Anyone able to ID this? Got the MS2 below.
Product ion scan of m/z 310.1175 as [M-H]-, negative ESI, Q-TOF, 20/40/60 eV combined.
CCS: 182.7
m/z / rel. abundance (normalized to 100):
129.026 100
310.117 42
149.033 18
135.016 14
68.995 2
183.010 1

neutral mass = 311.1245
precursor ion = C15H15F3N3O-
fragments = 149.033 C5H4F3N2-, 135.016 C4H2F3N2-, 129.026 C5H3F2N2-
formula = C15H16F3N3O
rdbe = 8
groups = amide, benzene ring, pyrazole, trifluoromethyl
smiles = Cc1ccccc1CCNC(=O)Cn1ccc(C(F)(F)F)n1
